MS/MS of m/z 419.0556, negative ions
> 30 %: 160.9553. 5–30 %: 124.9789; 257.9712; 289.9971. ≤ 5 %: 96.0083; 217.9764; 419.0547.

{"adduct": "[M-H]-", "neutral_mass": "420.0644", "formula": "C20H18Cl2N2O4", "fragments": "289.9971 C11H10Cl2NO4-, 257.9712 C10H6Cl2NO3-, 160.9553 C6H3Cl2O-", "groups": "ester, amide, methoxy, benzene ring, indole, aryl chloride", "smiles": "c1(CC(NC(=O)COc2ccc(Cl)cc2Cl)C(=O)OC)c[nH]c2ccccc12", "instrument": "Orbitrap ID-X", "collision_energy": "NCE 15/20/60 merged"}
